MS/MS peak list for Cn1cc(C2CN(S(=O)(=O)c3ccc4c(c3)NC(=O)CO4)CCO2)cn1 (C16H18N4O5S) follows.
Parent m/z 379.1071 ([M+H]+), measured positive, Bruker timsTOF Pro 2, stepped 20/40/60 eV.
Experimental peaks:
Peak m/z	83.061	92.050	95.061	106.029	107.061	109.076	111.055	119.062	121.077	125.071	134.071	136.088	148.040	150.102	164.036	166.098	167.106	212.003	255.044	379.107
RA	0.12	0.09	0.17	0.21	0.18	0.14	0.14	0.04	0.05	0.06	0.06	0.59	0.53	0.04	0.12	0.05	1.00	0.14	0.09	0.59
